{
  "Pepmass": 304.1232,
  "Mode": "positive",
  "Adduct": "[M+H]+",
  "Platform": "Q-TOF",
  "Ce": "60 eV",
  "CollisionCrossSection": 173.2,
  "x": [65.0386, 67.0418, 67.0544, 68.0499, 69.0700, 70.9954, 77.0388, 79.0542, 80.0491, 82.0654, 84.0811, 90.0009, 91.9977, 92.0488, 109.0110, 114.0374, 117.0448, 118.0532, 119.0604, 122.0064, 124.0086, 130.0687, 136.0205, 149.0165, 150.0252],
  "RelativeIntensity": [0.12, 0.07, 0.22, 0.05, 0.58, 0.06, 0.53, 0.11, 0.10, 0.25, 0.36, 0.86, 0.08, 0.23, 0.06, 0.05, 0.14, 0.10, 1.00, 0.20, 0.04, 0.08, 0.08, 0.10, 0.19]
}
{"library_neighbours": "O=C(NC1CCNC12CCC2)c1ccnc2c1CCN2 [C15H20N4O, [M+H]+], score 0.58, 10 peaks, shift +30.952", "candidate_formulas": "C9H20F2N3O4P (-0.1 ppm), C14H17N5OS (+1.8 ppm), C11H24ClFNO3P (-2.4 ppm), C8H19F2N5O3S (-5.8 ppm), C8H20Cl2FN7 (+5.9 ppm); 35 CHNOPSFCl formulas within 10 ppm", "formula": "C14H17N5OS", "precursor_ion": "C14H18N5OS+", "fragments": "90.0009 C2H4NOS+, 77.0388 C6H5+, 69.0700 C5H9+", "groups": "amide, thioether, benzene ring", "name": "N-cyclopentyl-2-[(1-phenyl-1H-1,2,3,4-tetrazol-5-yl)sulfanyl]acetamide", "smiles": "C1CCC(NC(=O)CSc2nnnn2-c2ccccc2)C1"}
